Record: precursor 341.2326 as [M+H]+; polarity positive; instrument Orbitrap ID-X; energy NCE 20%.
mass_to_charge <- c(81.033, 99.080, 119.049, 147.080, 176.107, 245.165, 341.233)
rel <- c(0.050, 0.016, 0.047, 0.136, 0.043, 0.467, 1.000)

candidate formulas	C12H32N6O3S (-1.0 ppm), C20H36S2 (-1.5 ppm), C20H28N4O (-2.9 ppm); 12 CHNOPSFCl formulas within 5 ppm
formula	C20H28N4O
smiles	Cc1cc(C)n(CCN2CCCN(C(=O)c3ccccc3C)CC2)n1
